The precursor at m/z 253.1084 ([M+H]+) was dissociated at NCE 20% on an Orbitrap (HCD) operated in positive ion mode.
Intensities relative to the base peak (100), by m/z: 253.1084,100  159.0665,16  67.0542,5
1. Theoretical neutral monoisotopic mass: 252.1011
2. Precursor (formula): C14H13N4O+
3. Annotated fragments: 159.0665 C8H7N4+; 67.0542 C5H7+
4. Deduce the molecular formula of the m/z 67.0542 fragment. C5H7+
5. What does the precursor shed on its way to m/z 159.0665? C6H6O
6. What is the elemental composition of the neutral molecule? C14H12N4O
7. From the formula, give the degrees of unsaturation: 11
8. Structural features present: pyridine
9. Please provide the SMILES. C1=CCC(c2nc(-c3nccc4[nH]ccc34)no2)C1
10. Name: 5-(cyclopent-3-en-1-yl)-3-{1H-pyrrolo[3,2-c]pyridin-4-yl}-1,2,4-oxadiazole
